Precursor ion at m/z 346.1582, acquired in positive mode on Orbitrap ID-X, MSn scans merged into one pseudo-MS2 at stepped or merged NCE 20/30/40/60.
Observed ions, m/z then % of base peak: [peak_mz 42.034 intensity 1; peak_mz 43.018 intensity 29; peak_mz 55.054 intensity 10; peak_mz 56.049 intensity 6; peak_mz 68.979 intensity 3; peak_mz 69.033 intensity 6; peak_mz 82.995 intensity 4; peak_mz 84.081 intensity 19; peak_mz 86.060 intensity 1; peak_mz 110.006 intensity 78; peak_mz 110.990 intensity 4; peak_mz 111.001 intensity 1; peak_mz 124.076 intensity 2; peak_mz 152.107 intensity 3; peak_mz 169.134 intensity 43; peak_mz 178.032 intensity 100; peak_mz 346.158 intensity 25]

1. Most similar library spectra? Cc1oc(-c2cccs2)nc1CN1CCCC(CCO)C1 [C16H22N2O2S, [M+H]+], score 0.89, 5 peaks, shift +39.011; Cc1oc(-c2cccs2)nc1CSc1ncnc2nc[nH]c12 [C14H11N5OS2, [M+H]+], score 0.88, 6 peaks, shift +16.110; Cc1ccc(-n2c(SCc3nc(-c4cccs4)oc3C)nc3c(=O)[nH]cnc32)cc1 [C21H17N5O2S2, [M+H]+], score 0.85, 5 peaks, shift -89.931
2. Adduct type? [M+H]+
3. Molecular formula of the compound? C18H23N3O2S
4. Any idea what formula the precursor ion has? C18H24N3O2S+
5. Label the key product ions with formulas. 178.032 C9H8NOS+, 169.134 C9H17N2O+, 84.081 C5H10N+, 82.995 C4H3S+, 69.033 C4H5O+, 56.049 C3H6N+, 55.054 C4H7+, 43.018 C2H3O+
6. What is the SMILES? Cc1oc(-c2ccsc2)nc1CN1CCC(N2CCCC2=O)CC1
